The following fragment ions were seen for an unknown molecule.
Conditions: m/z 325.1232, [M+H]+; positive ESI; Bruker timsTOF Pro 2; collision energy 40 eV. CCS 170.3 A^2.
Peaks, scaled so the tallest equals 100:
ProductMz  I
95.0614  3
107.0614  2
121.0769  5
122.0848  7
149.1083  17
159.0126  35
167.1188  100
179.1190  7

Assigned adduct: [M+H]+. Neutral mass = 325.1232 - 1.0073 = 324.1159 Da.
Formula: C15H18ClFN4O, +1.9 ppm, RDBE 8 (one of 57 candidates at 10 ppm).
Can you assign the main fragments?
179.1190 C10H15N2O+, loss of C5H4ClFN2
167.1188 C9H15N2O+, loss of C6H4ClFN2
159.0126 C6H5ClFN2+, loss of C9H14N2O
Product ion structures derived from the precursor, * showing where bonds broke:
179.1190 *CC1CCCOC1c1nccn1C
167.1188 *C1CCCOC1c1nccn1C
159.0126 *CNc1ncc(Cl)cc1F
The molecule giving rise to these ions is Cn1ccnc1C1OCCCC1CNc1ncc(Cl)cc1F (C15H18ClFN4O).
